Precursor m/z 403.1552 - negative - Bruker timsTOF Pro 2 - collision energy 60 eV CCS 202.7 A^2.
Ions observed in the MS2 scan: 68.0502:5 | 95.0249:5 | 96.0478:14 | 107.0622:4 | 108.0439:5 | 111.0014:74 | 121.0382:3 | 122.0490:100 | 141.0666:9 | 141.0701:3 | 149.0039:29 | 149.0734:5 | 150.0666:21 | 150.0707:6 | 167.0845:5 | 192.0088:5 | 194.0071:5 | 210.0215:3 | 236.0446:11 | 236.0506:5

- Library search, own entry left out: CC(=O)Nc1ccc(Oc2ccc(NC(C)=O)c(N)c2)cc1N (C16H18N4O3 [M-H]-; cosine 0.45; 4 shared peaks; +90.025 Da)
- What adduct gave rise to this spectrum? [M-H]-
- Computed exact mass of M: 404.1615
- Which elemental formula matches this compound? C20H25ClN4O3
- Looking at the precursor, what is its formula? C20H24ClN4O3-
- MS2 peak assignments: 150.0666 C7H8N3O-, 149.0039 C8H4ClN-, 141.0666 C6H9N2O2-, 111.0014 C6H4Cl-, 96.0478 C5H6NO-
- Annotation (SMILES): Cc1noc(C2CCCN(C(=O)C(NC(=O)c3ccc(Cl)cc3)C(C)C)C2)n1
